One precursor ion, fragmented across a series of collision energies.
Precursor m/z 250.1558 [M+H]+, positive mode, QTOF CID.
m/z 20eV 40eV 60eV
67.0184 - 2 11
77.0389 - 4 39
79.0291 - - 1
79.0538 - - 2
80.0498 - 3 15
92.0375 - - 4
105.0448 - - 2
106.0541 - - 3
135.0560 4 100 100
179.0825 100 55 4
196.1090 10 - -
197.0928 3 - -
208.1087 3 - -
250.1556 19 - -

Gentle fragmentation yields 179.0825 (C9H11N2O2+) as the main ion, while stronger fragmentation makes 135.0560 (C7H7N2O+) the main ion.
Fragments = 179.0825 C9H11N2O2+; 135.0560 C7H7N2O+; 80.0498 C5H6N+; 67.0184 C4H3O+
Formula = C13H19N3O2
Smiles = CC1Cc2c(C(=O)NCC3CC3)n[nH]c2C(C)O1
